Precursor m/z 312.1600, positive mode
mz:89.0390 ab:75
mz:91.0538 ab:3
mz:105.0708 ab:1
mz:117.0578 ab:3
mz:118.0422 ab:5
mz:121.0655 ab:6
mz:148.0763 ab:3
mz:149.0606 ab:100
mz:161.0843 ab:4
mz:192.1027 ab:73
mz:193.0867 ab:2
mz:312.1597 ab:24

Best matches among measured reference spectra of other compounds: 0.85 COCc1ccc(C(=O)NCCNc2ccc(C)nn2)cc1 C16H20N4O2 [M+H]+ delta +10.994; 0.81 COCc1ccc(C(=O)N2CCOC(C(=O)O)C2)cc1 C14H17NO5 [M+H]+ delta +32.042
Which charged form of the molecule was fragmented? [M+H]+
What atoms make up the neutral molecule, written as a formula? C19H21NO3
Peak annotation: 192.1027 C11H14NO2+; 149.0606 C9H9O2+; 121.0655 C8H9O+; 118.0422 C8H6O+; 89.0390 C7H5+
SMILES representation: COCc1ccc(C(=O)N2CCOCC2c2ccccc2)cc1
Known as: 4-[4-(methoxymethyl)benzoyl]-3-phenylmorpholine
Instrument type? Bruker timsTOF Pro 2
Which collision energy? 20/40/60 eV combined
CCS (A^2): 176.2
